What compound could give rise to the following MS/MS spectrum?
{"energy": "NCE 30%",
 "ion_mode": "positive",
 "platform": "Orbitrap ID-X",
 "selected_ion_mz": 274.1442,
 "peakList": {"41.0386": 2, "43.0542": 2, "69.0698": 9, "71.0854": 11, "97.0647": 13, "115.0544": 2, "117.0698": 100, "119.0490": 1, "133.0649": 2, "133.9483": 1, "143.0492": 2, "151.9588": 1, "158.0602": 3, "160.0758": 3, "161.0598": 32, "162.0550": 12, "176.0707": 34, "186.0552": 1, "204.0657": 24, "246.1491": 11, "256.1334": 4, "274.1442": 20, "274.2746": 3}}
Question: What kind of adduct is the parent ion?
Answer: [M+H]+
Question: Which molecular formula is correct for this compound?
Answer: C16H19NO3
Question: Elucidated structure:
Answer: CCC1(C(=O)N2CCc3c(cccc3C(=O)O)C2)CC1
